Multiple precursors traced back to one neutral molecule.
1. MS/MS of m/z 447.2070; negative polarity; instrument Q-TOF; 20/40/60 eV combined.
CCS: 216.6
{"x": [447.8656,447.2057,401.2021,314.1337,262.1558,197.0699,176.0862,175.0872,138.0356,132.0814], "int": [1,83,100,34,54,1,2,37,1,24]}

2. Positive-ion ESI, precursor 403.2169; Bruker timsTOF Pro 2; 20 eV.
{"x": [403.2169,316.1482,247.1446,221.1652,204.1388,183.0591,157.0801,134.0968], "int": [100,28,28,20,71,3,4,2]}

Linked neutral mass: 402.2088 from 447.2070 as [M+HCOO]-, 402.2096 from 403.2169 as [M+H]+
So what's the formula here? C21H30N4O2S. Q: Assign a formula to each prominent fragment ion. from the [M+HCOO]- precursor, 401.2021 C21H29N4O2S-, 314.1337 C17H20N3OS-, 262.1558 C14H20N3O2-, 175.0872 C10H11N2O-, 132.0814 C9H10N-. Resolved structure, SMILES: Cc1ccc(C(CN2CCOCC2)NC(=O)NCCc2sc(C)nc2C)cc1. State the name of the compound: 3-[2-(2,4-dimethyl-1,3-thiazol-5-yl)ethyl]-1-[1-(4-methylphenyl)-2-(morpholin-4-yl)ethyl]urea.
